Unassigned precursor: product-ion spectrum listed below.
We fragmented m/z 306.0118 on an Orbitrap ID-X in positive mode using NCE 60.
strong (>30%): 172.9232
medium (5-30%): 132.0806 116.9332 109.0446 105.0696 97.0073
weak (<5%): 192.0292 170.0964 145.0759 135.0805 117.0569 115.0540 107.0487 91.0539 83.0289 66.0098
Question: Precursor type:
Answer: [M+H]+
Question: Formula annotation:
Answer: C14H12BrNO2
Question: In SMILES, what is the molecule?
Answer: O=C(Nc1ccc2c(c1)CCC2)c1ccc(Br)o1
